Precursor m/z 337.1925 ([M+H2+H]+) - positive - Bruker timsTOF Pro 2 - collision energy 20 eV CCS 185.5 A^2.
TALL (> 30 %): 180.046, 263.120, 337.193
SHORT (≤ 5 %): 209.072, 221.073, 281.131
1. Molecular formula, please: C21H22N2O2
2. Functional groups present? amide; alcohol; benzene ring; indole
3. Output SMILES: CCn1cc(CC(=O)NC2c3ccccc3CC2O)c2ccccc21
